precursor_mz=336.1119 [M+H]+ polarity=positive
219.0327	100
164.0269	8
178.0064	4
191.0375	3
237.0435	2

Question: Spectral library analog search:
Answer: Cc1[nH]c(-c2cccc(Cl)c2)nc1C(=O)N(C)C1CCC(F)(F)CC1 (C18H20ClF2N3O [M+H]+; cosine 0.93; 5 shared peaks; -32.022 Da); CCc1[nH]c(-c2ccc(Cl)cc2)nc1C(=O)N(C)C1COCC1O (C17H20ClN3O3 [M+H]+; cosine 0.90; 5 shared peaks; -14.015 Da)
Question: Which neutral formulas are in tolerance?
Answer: C14H17N5O3S (-1.8 ppm), C16H18ClN3O3 (+2.8 ppm), C16H21Cl2F2N (+8.1 ppm), C13H19ClF5NO (-8.7 ppm); 74 CHNOPSFCl formulas within 10 ppm
Question: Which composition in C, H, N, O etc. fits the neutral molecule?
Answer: C16H18ClN3O3
Question: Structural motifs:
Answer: amide; alcohol; benzene ring; imidazole; aryl chloride
Question: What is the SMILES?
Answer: Cc1[nH]c(-c2cccc(Cl)c2)nc1C(=O)N(C)C1COCC1O
Question: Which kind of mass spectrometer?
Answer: Bruker timsTOF Pro 2
Question: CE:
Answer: 40 eV
Question: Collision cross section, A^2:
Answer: 179.3
